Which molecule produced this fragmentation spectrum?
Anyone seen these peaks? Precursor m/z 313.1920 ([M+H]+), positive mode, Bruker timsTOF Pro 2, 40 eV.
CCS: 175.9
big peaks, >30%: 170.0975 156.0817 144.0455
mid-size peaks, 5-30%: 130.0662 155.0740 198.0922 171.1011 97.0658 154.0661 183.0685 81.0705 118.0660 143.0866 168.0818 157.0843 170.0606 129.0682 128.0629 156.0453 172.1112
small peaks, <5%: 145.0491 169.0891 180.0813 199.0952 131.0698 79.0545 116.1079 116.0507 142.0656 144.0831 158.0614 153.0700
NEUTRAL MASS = 312.1838
FORMULA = C19H24N2O2
SMILES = O=C(NCCC1CCCO1)c1cc2ccccc2n1CC1CC1
